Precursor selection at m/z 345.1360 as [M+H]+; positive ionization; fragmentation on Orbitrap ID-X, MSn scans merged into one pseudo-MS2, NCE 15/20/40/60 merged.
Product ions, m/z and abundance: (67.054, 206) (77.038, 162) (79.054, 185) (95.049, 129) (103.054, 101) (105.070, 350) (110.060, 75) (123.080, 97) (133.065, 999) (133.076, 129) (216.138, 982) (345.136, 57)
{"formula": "C19H21ClN2O2", "smiles": "Cc1ccc(C(=O)N2CCC(Oc3ncccc3Cl)CC2)cc1C"}
